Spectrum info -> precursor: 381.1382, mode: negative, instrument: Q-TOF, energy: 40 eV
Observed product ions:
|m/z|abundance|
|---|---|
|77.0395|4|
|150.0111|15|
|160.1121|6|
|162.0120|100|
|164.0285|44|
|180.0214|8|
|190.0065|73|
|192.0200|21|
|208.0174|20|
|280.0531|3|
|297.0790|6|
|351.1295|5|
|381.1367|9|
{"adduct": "[M-H]-", "neutral_mass": "382.1448", "fragments": "297.0790 C17H14ClN2O-; 190.0065 C10H5ClNO-; 164.0285 C9H7ClN-; 162.0120 C9H5ClN-; 150.0111 C8H5ClN-", "formula": "C22H23ClN2O2", "rdbe": "12", "smiles": "c1(Cl)ccc2c(CC(=O)N(Cc3ccccc3)C(CO)C3CC3)c[nH]c2c1"}
